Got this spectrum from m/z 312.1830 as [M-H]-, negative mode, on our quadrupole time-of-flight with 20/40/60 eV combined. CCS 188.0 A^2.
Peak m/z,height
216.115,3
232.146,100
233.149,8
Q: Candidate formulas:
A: C17H23N5O (+0.1 ppm), C16H28ClN3O (-5.8 ppm), C10H28N5O4P (+7.6 ppm), C12H29FN3O3P (-8.9 ppm); 18 CHNOPSFCl formulas within 10 ppm
Q: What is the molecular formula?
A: C17H23N5O
Q: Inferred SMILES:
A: c1(C(=O)N2CCC(C)CC2)ccc(N(C)Cc2ncc[nH]2)nc1
